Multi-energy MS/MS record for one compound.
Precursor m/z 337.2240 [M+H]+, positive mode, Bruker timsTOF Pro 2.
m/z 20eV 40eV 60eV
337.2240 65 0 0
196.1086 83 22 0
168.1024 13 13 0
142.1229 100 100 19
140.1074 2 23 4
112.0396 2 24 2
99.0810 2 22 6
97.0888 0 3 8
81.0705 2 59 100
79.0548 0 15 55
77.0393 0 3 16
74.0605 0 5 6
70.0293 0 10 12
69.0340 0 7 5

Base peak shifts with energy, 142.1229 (C8H16NO+) first, then 81.0705 (C6H9+) at the top of the ramp.
Assigned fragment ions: 196.1086 C9H14N3O2+; 168.1024 C9H14NO2+; 142.1229 C8H16NO+; 140.1074 C8H14NO+; 112.0396 C5H6NO2+; 99.0810 C6H11O+; 81.0705 C6H9+; 79.0548 C6H7+
What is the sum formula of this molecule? C17H28N4O3
Inferred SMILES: C(CCc1nc(C(C)C)no1)NC(=O)N1CCOC2(CCCC2)C1
